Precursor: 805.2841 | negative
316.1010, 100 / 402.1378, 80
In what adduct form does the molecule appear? [2M-H]-. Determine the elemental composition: C21H25NO5S. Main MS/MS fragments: 402.1378 C21H24NO5S-, 316.1010 C17H18NO3S-. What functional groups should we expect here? carboxylic acid, amide, sulfone, benzene ring. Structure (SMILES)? C(=O)(O)C(C)CN(Cc1ccccc1)C(=O)c1ccc(S(=O)(=O)C(C)C)cc1. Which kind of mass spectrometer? Bruker timsTOF Pro 2. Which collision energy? 40 eV. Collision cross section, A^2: 275.7.
